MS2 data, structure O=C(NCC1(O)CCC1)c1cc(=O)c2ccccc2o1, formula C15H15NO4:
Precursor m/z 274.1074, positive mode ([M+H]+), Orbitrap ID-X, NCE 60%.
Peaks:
67.0543/22 [C5H7+] 89.0388/45 91.0545/45 95.0494/32 [C6H7O+] 105.0338/19 121.0288/23 147.0446/100 [C9H7O2+] 160.0526/11 190.0508/10 [C10H8NO3+]
